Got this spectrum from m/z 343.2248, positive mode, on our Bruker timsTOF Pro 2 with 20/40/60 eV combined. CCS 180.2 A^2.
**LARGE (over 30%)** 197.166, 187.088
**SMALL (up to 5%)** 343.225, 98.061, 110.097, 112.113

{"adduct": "[M+H]+", "formula": "C18H26N6O", "smiles": "CC1CN(C(=O)CCCn2nnc(-c3ccccc3)n2)CC1(C)CN"}
